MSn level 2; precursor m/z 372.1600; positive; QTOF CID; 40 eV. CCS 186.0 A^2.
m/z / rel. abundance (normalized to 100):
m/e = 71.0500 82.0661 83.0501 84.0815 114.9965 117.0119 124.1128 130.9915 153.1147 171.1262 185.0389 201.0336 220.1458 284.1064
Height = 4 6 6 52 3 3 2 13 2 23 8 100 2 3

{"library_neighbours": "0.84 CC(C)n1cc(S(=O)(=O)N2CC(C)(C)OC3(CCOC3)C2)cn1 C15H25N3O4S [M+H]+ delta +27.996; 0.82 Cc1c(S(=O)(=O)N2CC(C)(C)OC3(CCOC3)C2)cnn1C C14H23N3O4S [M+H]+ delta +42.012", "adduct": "[M+H]+", "candidate_formulas": "C14H30NO6PS (-1.1 ppm), C16H25N3O5S (+3.3 ppm), C13H23F2N3O7 (+6.2 ppm); 74 CHNOPSFCl formulas within 10 ppm", "formula": "C16H25N3O5S", "fragments": "171.1262 C9H17NO2+, 130.9915 C3H3N2O2S+, 84.0815 C5H10N+", "smiles": "CC1(C)CN(S(=O)(=O)c2cnn(C3CCOC3)c2)CC2(CCOC2)O1", "name": "7,7-dimethyl-9-{[1-(oxolan-3-yl)-1H-pyrazol-4-yl]sulfonyl}-2,6-dioxa-9-azaspiro[4.5]decane"}
